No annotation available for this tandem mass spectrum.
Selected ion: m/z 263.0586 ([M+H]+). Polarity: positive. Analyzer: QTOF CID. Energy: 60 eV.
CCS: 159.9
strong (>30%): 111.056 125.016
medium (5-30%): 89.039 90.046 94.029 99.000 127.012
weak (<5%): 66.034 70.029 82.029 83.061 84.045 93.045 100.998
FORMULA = C13H11ClN2O2
SMILES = c1cc(CC(=O)Nc2cnccc2O)ccc1Cl
NAME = 2-(4-chlorophenyl)-N-(4-hydroxypyridin-3-yl)acetamide
